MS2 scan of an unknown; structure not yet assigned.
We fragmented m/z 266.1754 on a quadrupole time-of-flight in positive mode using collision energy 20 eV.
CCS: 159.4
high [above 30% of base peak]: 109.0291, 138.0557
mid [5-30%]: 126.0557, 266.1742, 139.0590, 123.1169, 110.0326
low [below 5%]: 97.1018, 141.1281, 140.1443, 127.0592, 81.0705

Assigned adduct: [M+H]+. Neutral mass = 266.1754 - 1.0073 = 265.1681 Da.
At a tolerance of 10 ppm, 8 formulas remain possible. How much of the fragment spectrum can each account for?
C15H23NO3 +1.2 ppm, 93%
C8H23N7OS -1.3 ppm, 34%
C10H24ClN5O +4.5 ppm, 78%
Final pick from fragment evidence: C15H23NO3, at +1.2 ppm, RDBE 5.
Given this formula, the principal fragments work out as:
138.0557 C7H8NO2+, loss of C8H16O
126.0557 C6H8NO2+, loss of C9H16O
123.1169 C9H15+, loss of C6H9NO3
109.0291 C6H5O2+, loss of C9H19NO
Spectrum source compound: Cc1ccoc1C(=O)NCC1CCOC1C(C)(C)C, C15H23NO3.
